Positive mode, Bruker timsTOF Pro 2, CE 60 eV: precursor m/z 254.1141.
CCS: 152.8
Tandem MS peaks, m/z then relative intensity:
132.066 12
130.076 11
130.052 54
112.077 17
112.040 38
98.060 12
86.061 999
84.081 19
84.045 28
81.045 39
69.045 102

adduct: [M+H]+
formula: C11H15N3O4
groups: carboxylic acid, amide, morpholine, pyrazole
smiles: n1(CCC(=O)N2CCOCC2C(=O)O)cccn1
name: 4-[3-(1H-pyrazol-1-yl)propanoyl]morpholine-3-carboxylic acid
